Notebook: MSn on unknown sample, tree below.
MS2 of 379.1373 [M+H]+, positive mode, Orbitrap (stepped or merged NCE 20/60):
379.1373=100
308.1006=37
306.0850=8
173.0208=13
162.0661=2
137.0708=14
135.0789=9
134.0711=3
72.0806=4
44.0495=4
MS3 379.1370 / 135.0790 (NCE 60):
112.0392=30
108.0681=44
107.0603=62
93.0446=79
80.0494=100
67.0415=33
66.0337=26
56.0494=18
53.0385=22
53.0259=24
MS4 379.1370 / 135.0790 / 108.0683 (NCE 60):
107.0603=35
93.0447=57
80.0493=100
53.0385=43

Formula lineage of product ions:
C18H18F3N4O2+, minus C11H9F3NO2 gives C7H9N3+, minus CHN gives C6H8N2+
Which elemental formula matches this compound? C18H17F3N4O2. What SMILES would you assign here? CCN1CCN(c2ccc(NC(=O)c3ccc(C(F)(F)F)cc3)cn2)C1=O.
